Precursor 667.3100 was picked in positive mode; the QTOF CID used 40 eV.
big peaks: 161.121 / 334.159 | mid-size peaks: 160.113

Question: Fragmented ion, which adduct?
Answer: [2M+H]+
Question: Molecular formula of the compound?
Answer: C17H23N3O2S
Question: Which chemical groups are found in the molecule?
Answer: aniline nitrogen; sulfonamide; benzene ring; imidazole
Question: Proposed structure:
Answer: CCc1cccc2c1N(S(=O)(=O)c1cn(C(C)C)cn1)CCC2
